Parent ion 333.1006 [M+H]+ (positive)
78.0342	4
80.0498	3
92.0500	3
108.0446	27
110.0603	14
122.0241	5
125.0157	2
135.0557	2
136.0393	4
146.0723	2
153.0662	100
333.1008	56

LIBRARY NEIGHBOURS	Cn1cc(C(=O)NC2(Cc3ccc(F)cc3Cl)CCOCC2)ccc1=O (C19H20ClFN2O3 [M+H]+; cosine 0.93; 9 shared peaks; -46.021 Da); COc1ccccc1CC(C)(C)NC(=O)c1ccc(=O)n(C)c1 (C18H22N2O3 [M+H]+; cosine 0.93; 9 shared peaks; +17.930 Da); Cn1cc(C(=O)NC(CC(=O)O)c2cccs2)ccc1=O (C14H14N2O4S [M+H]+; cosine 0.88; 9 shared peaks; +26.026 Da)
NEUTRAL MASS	332.0928
FORMULA	C17H17ClN2O3
FRAGMENTS	153.0662 C7H9N2O2+, 110.0603 C6H8NO+, 108.0446 C6H6NO+
SMILES	Cn1cc(C(=O)NC2CCCOc3cc(Cl)ccc32)ccc1=O
NAME	N-(8-chloro-2,3,4,5-tetrahydro-1-benzoxepin-5-yl)-1-methyl-6-oxo-1,6-dihydropyridine-3-carboxamide
INSTRUMENT	Bruker timsTOF Pro 2
COLLISION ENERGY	20/40/60 eV combined
CCS	186.6
